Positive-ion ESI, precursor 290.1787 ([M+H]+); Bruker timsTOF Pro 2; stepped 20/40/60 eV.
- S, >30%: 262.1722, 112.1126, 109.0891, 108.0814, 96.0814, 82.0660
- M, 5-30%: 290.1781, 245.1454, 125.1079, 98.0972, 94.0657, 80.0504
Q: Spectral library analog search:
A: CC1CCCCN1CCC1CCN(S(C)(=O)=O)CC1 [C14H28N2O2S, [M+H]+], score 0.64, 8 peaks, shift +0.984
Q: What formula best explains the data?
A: C15H20FN5
Q: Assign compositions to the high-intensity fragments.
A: 112.1126 C7H14N+, 98.0972 C6H12N+, 96.0814 C6H10N+, 82.0660 C5H8N+
Q: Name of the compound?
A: 4-{2-[5-(4-fluoro-3-methylphenyl)-2H-1,2,3,4-tetrazol-2-yl]ethyl}piperidine
Q: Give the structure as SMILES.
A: Fc1ccc(-c2nnn(CCC3CCNCC3)n2)cc1C
